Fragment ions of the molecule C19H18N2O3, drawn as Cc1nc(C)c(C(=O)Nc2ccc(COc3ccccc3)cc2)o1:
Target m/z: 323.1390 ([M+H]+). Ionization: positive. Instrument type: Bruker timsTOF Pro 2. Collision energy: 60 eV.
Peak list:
+++ [30-100%] | 77.0395 [C6H5+], 97.0529 [C5H7NO+], 106.0658 [C7H8N+]
++ [5-30%] | 68.0504 [C4H6N+], 79.0551 [C6H7+], 96.0451 [C5H6NO+], 142.0654, 143.0738, 170.0603
+ [0-5%] | 84.0450 [C4H6NO+], 105.0580 [C7H7N+], 107.0498 [C7H7O+], 115.0550, 124.0404 [C6H6NO2+], 146.0604, 159.0920 [C10H11N2+]
